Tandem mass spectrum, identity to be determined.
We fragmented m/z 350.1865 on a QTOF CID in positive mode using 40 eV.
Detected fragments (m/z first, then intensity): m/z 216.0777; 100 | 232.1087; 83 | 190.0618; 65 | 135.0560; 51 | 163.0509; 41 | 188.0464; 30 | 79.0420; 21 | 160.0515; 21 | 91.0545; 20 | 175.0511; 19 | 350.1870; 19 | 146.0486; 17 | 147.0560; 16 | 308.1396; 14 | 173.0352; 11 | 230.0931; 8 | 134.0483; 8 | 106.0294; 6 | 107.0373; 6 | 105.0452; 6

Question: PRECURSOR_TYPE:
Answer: [M+H]+
Question: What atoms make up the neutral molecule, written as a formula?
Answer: C21H23N3O2
Question: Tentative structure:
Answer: CCC(c1ccccc1)N(C(=O)c1coc(-c2cccnc2)n1)C(C)C
Question: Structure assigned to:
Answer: N-(1-phenylpropyl)-N-(propan-2-yl)-2-(pyridin-3-yl)-1,3-oxazole-4-carboxamide
